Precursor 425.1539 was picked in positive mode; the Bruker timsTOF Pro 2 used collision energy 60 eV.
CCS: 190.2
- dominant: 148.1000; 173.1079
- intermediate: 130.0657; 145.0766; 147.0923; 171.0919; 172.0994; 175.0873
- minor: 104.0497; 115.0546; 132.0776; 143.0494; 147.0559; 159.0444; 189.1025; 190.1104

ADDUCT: [M+H]+
NEUTRAL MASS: 424.1457
FORMULA: C23H24N2O4S
RDBE: 13
SMILES: CCOc1ccc(S(=O)(=O)N2CCCc3cccc(NC(C)=O)c32)c2ccccc12
NAME: N-{1-[(4-ethoxynaphthalen-1-yl)sulfonyl]-1,2,3,4-tetrahydroquinolin-8-yl}acetamide
